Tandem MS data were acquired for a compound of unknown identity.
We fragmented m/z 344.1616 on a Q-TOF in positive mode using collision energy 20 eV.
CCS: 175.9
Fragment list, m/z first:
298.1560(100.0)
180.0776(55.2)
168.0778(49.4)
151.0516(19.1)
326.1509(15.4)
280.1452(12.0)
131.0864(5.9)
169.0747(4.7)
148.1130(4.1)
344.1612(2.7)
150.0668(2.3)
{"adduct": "[M+H]+", "neutral_mass": "343.1532", "precursor_ion": "C18H22N3O4+", "fragments": "326.1509 C18H20N3O3+, 298.1560 C17H20N3O2+, 180.0776 C8H10N3O2+, 168.0778 C7H10N3O2+, 151.0516 C7H7N2O2+", "neutral_losses": "H2O (water) to 326.1509, CH2O2 (formic acid (or H2O + CO)) to 298.1560", "formula": "C18H21N3O4", "rdbe": "10", "groups": "carboxylic acid, amide, benzene ring", "smiles": "c1ccccc1C(CC)(CNC(=O)c1c(C)c(C)n[nH]c1=O)C(=O)O", "name": "2-{[(5,6-dimethyl-3-oxo-2,3-dihydropyridazin-4-yl)formamido]methyl}-2-phenylbutanoic acid"}
